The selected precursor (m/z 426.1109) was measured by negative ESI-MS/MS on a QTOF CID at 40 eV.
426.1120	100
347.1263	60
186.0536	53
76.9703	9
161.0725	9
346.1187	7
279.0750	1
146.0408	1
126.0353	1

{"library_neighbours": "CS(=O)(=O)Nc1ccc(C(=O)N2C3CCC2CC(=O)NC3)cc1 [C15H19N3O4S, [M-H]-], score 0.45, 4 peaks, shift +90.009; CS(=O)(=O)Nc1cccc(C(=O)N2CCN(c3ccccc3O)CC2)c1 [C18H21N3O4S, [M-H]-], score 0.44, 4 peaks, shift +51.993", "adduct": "[M-H]-", "neutral_mass": "427.1177", "formula": "C19H20F3N3O3S", "name": "N-(3-{4-[3-(trifluoromethyl)phenyl]piperazine-1-carbonyl}phenyl)methanesulfonamide", "smiles": "CS(=O)(=O)Nc1cccc(C(=O)N2CCN(c3cccc(C(F)(F)F)c3)CC2)c1"}
